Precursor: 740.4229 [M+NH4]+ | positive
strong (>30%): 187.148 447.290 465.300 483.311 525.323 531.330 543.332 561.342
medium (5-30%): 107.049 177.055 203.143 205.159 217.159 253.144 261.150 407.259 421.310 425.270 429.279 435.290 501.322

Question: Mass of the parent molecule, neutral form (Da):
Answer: 722.3877
Question: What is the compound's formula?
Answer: C38H58O13
Question: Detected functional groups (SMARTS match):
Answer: ester, lactone, alcohol, glycoside
Question: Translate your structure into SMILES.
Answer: CC(=O)OC1C(O)CC2(C)C(CCC3(C)C2CC=C2C4C5(CCC(COC6OC(CO)C(O)C(O)C6O)(OC5=O)C4(C)O)C(O)CC23C)C1(C)C
Question: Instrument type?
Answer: Orbitrap ID-X
Question: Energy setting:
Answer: 15% (normalized)
